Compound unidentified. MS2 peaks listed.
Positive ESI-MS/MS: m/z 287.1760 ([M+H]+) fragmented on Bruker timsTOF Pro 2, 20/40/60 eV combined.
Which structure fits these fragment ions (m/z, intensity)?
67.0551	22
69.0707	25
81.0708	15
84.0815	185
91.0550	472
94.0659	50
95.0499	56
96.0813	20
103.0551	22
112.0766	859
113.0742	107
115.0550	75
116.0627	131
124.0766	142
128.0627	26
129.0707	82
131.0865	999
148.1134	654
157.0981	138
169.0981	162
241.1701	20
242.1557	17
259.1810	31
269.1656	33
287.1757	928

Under [M+H]+, neutral M equals 287.1760 - 1.0073 = 286.1687 Da.
10 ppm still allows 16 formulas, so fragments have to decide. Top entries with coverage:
C10H22N8S -0.3 ppm, 67%
C17H22N2O2 +2.1 ppm, 98%
C10H19FN8O +7.5 ppm, 86%
Unlike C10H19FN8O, C17H22N2O2 can explain m/z 169.0981, namely as C8H13N2O2+.
The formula C17H22N2O2 best accounts for the observed fragments, at +2.1 ppm and RDBE 8.
Given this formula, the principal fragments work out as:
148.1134 C10H14N+, loss of C7H9NO2
131.0865 C10H11+, loss of C7H12N2O2
112.0766 C6H10NO+, loss of C11H13NO
91.0550 C7H7+, loss of C10H16N2O2; benzyl/tropylium
84.0815 C5H10N+, loss of C12H13NO2
Annotated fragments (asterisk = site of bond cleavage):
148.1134 *N1CCC1Cc1ccccc1
131.0865 *CCC(*)Cc1ccccc1
112.0766 *C1CCCCC(=O)N1
91.0550 *Cc1ccccc1
Our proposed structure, O=C1CCCCC(C(=O)N2CCC2Cc2ccccc2)N1, matches the formula C17H22N2O2.
Caveat: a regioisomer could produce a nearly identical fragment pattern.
